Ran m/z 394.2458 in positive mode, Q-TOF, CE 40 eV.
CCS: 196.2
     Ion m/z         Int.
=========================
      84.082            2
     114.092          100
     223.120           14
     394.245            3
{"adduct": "[M+H]+", "formula": "C19H31N5O4", "fragments": "223.120 C10H15N4O2+, 114.092 C6H12NO+", "smiles": "O=C(Nc1ccn(CCN2CCOCC2)n1)N1CC(C)OC2(CCOC2C)C1"}
